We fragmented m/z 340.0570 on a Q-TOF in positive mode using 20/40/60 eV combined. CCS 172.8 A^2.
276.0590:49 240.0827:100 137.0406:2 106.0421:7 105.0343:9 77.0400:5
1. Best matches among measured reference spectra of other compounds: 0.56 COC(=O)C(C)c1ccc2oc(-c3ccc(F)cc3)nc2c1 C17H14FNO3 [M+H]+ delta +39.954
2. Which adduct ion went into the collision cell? [M+H]+
3. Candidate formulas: C16H15ClFNO2S (+0.3 ppm), C17H13N3OS2 (-0.8 ppm), C11H10ClN7O4 (+4.3 ppm); 103 CHNOPSFCl formulas within 10 ppm
4. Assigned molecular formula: C16H15ClFNO2S
5. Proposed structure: Cc1ccc(F)c(C(=O)Nc2cc(CS(C)=O)ccc2Cl)c1
